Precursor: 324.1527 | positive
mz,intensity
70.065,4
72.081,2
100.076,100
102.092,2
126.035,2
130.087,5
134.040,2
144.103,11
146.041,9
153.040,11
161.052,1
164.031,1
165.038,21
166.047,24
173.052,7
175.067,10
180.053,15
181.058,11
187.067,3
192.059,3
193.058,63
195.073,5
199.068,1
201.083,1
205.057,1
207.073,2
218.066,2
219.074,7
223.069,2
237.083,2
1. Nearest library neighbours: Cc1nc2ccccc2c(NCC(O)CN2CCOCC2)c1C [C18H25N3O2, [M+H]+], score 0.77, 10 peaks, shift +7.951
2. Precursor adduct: [M+H]+
3. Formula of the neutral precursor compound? C16H19F2N3O2
4. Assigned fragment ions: 193.058 C10H7F2N2+; 166.047 C9H6F2N+; 100.076 C5H10NO+
5. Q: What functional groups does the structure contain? alcohol, tertiary amine, benzene ring, pyridine, morpholine, aryl fluoride
6. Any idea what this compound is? 1-[(5,8-difluoroquinolin-4-yl)amino]-3-(morpholin-4-yl)propan-2-ol
7. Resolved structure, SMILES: OC(CNc1ccnc2c(F)ccc(F)c12)CN1CCOCC1
8. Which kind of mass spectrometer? Bruker timsTOF Pro 2
9. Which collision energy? 60 eV
10. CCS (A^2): 175.1
